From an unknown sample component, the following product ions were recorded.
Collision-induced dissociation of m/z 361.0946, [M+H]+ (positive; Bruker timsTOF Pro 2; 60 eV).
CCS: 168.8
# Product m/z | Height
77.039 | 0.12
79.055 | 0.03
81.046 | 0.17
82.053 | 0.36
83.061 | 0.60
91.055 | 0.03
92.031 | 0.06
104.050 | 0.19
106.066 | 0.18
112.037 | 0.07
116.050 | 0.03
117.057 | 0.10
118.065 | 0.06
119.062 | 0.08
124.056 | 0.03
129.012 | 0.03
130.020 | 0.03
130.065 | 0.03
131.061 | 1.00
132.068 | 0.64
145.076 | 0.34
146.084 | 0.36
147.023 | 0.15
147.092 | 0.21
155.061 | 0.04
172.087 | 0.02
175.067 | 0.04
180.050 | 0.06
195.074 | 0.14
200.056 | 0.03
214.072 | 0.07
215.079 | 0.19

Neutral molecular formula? C14H15F3N4O2S
Translate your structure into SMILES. Cn1cc(S(=O)(=O)N2CCN(CC(F)(F)F)c3ccccc32)cn1
Identify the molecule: 1-[(1-methyl-1H-pyrazol-4-yl)sulfonyl]-4-(2,2,2-trifluoroethyl)-1,2,3,4-tetrahydroquinoxaline
